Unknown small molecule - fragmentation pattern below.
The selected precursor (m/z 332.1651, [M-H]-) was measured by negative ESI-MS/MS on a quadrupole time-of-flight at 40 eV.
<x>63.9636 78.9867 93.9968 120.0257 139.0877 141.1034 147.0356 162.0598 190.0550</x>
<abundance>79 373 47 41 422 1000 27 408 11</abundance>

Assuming [M-H]-, subtracting the adduct gives 332.1651 + 1.0073 = 333.1724 Da for the neutral.
32 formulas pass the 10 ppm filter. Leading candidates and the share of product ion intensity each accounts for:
C14H27N3O4S +0.4 ppm, 97%
C13H25FN5O2P -1.8 ppm, 96%
C10H23N9O2S +8.5 ppm, 96%
Looks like C14H27N3O4S is the answer: fragments fit, +0.4 ppm, RDBE 3.
The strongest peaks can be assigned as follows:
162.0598 C6H12NO2S-, loss of C8H14N2O2
141.1034 C7H13N2O-, loss of C7H13NO3S
139.0877 C7H11N2O-, loss of C7H15NO3S
78.9867 CH3O2S-, loss of C13H23N3O2
63.9636 O2S-, loss of C14H26N3O2
Assign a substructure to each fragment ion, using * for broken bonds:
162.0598 *C(CC(C)C)NS(C)(=O)=O
141.1034 *N1CCCC(NC(C)=O)C1
139.0877 *N1CCCC(NC(C)=O)C1
78.9867 *S(C)(=O)=O
It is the C14H27N3O4S compound drawn as CC(C)CC(NS(C)(=O)=O)C(=O)N1CCCC(NC(C)=O)C1.
